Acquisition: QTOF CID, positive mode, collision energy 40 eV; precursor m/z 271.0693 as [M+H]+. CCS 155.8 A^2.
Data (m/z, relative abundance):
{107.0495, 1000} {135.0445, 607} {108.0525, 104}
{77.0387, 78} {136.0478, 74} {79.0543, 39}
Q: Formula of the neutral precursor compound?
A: C12H9F3N2O2
Q: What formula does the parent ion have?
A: C12H10F3N2O2+
Q: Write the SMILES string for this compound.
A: O=C(O)c1ccc(Cn2ccc(C(F)(F)F)n2)cc1
